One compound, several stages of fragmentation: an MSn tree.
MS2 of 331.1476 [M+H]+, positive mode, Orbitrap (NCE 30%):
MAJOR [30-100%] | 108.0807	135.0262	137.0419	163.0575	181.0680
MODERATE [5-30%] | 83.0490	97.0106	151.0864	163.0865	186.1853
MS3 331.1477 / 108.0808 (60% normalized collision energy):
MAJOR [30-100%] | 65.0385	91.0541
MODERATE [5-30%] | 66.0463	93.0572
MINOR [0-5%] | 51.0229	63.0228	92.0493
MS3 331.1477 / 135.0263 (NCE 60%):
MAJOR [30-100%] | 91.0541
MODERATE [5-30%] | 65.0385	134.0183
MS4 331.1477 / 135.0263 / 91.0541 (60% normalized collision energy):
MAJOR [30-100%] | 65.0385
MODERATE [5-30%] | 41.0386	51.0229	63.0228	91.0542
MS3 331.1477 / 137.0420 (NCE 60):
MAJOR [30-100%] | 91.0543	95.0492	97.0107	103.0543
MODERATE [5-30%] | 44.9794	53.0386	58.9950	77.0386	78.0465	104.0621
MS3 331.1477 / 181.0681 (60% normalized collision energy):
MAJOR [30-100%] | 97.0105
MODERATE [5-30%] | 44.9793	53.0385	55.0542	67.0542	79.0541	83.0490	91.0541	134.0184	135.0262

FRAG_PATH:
C18H23N2O2S+, minus C11H13NO2S gives C7H10N+
C18H23N2O2S+, minus C10H16N2O2 gives C8H7S+, minus CS gives C7H7+
C18H23N2O2S+, minus C10H14N2O2 gives C8H9S+
C18H23N2O2S+, minus C8H10N2O gives C10H13OS+
Q: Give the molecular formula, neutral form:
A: C18H22N2O2S
Q: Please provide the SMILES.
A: Cc1ccccc1NC(=O)NCC1(c2cccs2)CCOCC1
